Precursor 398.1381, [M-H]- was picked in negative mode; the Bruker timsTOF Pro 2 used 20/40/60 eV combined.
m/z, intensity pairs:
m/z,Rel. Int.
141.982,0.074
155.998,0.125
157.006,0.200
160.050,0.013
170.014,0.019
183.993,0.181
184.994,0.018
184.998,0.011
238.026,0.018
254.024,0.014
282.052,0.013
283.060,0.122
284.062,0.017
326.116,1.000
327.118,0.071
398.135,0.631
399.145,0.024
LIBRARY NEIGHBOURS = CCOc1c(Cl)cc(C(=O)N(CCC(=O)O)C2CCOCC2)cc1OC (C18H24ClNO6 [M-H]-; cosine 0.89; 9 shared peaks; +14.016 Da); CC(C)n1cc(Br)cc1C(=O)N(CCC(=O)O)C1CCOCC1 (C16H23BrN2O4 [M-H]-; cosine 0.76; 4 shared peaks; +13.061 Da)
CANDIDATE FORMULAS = C20H21F4NO3 (-1.0 ppm), C19H26ClNO6 (+1.3 ppm), C20H22ClN5O2 (-2.1 ppm), C13H24ClF2N7OS (+8.6 ppm); 123 CHNOPSFCl formulas within 10 ppm
FORMULA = C19H26ClNO6
SMILES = COc1cc(C(=O)N(CCC(=O)O)C2CCOCC2)cc(Cl)c1OC(C)C
NAME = 3-{1-[3-chloro-5-methoxy-4-(propan-2-yloxy)phenyl]-N-(oxan-4-yl)formamido}propanoic acid
